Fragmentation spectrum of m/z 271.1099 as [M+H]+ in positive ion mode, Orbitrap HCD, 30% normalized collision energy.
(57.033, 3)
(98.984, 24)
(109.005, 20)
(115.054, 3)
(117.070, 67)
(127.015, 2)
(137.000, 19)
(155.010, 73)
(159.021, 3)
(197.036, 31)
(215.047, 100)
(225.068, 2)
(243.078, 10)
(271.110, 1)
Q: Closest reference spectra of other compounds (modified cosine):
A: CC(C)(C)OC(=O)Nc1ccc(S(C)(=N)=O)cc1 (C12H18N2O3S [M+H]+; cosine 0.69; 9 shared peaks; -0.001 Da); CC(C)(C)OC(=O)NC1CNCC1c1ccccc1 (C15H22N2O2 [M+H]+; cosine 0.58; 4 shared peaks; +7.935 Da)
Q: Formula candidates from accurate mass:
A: C9H16F2N2O5 (-0.4 ppm), C13H19O4P (+2.0 ppm), C15H14F4 (-2.0 ppm), C11H20ClFO4 (-2.9 ppm), C9H20Cl2N4O (+4.5 ppm); 14 CHNOPSFCl formulas within 5 ppm
Q: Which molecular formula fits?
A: C13H19O4P
Q: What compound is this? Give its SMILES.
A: CCOP(=O)(OCC)C(C)C(=O)c1ccccc1
